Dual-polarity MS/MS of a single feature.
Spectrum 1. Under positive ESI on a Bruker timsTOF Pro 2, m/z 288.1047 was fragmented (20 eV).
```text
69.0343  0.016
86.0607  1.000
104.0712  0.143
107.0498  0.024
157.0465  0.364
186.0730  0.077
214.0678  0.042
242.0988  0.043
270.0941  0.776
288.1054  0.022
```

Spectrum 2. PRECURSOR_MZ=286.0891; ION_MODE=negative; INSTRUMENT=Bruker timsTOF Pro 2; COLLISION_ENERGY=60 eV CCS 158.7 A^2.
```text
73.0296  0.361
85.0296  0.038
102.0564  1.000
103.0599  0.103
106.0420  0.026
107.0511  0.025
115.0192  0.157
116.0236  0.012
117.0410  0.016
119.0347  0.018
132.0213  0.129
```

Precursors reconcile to 287.0974 from 288.1047 as [M+H]+, 287.0964 from 286.0891 as [M-H]-.
Question: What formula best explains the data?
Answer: C13H15F2NO4
Question: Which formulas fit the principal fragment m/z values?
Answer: from the [M+H]+ precursor, 270.0941 C13H14F2NO3+, 186.0730 C9H10F2NO+, 157.0465 C8H7F2O+, 104.0712 C4H10NO2+, 86.0607 C4H8NO+
Question: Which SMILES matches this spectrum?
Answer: CC(CNC(=O)Cc1ccc(OC(F)F)cc1)C(=O)O
